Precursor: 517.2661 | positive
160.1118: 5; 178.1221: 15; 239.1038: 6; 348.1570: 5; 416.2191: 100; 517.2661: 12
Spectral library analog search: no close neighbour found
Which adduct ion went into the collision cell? [M+H]+
Mass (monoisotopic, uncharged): 516.2600
Neutral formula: C29H35F3N2O3
Interpreted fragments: 416.2191 C25H29F3NO+, 239.1038 C14H14F3+, 178.1221 C11H16NO+
Compound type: Benzene and substituted derivatives / Trifluoromethylbenzenes
Which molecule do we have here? Siponimod
Elucidated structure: CCc1cc(C(C)=NOCc2ccc(C3CCCCC3)c(C(F)(F)F)c2)ccc1CN1CC(C(=O)O)C1
Which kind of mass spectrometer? Orbitrap ID-X
Collision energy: NCE 20%
